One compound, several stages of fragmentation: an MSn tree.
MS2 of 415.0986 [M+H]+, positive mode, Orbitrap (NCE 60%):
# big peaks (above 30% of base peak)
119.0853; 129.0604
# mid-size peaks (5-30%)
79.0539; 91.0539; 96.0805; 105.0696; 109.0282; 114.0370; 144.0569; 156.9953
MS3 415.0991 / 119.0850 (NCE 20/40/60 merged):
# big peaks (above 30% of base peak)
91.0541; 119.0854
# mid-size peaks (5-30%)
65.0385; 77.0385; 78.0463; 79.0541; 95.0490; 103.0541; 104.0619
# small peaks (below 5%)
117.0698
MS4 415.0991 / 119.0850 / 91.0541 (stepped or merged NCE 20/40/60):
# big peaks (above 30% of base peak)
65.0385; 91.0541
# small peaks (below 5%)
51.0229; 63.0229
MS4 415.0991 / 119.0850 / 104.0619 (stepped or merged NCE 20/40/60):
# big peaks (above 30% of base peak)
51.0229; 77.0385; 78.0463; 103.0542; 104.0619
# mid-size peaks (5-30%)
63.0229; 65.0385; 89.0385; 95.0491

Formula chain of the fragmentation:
C17H23N2O6S2+, minus C8H12N2O6S2 gives C9H11+, minus C2H4 gives C7H7+
C17H23N2O6S2+, minus C8H12N2O6S2 gives C9H11+, minus CH3 gives C8H8+
{"formula": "C17H22N2O6S2", "class": "Benzene and substituted derivatives", "smiles": "CC1(C)SCCN(S(=O)(=O)c2ccc(OCC#CCO)cc2)C1C(=O)NO", "name": "Apratastat"}
